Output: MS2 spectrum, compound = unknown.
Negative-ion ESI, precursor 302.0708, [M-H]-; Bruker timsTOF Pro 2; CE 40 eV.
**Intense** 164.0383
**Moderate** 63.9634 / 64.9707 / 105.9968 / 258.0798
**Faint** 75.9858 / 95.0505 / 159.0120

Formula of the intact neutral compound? C12H17NO6S. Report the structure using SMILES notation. Cc1cc(S(=O)(=O)N2CCOCC2CC(=O)O)c(C)o1.
